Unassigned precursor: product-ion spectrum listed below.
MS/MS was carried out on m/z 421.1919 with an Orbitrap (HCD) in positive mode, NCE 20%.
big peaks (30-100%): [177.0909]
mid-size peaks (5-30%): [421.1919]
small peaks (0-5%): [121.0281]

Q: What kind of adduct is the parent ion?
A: [M+H]+
Q: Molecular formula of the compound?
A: C20H28N4O4S
Q: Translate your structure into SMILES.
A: C(CC)COc1ccc(C(=O)N2CCCN(S(=O)(=O)c3cn(C)cn3)CC2)cc1
